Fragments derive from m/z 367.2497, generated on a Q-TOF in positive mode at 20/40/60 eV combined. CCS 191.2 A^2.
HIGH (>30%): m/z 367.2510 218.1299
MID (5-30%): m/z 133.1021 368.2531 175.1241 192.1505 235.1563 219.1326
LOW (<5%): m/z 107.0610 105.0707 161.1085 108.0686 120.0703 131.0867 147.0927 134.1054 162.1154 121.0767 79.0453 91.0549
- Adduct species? [M+H]+
- State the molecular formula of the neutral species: C22H30N4O
- Record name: 1-[1-(2,3-dimethylphenyl)ethyl]-3-{[1-(pyridin-4-yl)piperidin-4-yl]methyl}urea
- Putative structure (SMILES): C1CC(CNC(=O)NC(C)c2cccc(C)c2C)CCN1c1ccncc1
